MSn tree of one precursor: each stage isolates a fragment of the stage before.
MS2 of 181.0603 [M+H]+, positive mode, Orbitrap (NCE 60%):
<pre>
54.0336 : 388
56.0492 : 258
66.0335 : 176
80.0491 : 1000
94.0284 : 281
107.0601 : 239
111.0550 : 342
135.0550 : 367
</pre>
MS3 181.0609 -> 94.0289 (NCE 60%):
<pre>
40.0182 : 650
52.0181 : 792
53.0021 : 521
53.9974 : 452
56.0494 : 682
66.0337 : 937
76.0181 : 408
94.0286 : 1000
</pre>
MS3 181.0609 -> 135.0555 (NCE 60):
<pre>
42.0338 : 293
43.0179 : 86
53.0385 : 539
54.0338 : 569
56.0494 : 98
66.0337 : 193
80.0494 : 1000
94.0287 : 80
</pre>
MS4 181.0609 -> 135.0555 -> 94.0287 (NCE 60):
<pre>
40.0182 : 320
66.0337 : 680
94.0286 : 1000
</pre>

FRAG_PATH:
C8H9N2O3+ -(C3H5NO2)-> C5H4NO+
C8H9N2O3+ -(CH2O2)-> C7H7N2O+ -(C2H3N)-> C5H4NO+
formula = C8H8N2O3
smiles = CC(=O)Nc1ccc(C(=O)O)nc1
name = 5-acetamidopyridine-2-carboxylic acid
